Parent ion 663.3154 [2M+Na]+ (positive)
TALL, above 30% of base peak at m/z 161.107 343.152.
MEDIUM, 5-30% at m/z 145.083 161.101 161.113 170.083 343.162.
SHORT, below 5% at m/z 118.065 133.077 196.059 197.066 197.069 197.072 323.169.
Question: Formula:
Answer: C19H20N4O
Question: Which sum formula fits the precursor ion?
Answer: C38H40N8NaO2+
Question: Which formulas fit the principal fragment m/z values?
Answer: 343.152 C19H20N4NaO+; 197.069 C10H10N2NaO+; 161.107 C10H13N2+
Question: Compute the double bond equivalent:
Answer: 12
Question: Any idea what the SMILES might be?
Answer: Cc1ccc(-c2nnc(CN3CCN(C)c4ccccc43)o2)cc1
Question: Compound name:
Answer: 1-methyl-4-{[5-(4-methylphenyl)-1,3,4-oxadiazol-2-yl]methyl}-1,2,3,4-tetrahydroquinoxaline
Question: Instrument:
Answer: Bruker timsTOF Pro 2
Question: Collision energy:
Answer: 60 eV
Question: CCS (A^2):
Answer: 253.3
